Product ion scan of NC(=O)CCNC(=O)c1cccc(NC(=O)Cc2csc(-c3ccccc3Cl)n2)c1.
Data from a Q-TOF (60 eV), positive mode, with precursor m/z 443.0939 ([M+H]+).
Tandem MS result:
70.995 -> I=26
90.034 -> I=14 = C6H4N+
92.050 -> I=17 = C6H6N+
118.029 -> I=19 = C7H4NO+
120.045 -> I=37 = C7H6NO+
138.011 -> I=27
146.024 -> I=52 = C8H4NO2+
162.037 -> I=16 = C9H8NS+
207.999 -> I=100 = C10H7ClNS+
235.994 -> I=54 = C11H7ClNOS+
254.061 -> I=17
282.056 -> I=15
291.059 -> I=20 = C17H11N2OS+
295.063 -> I=14
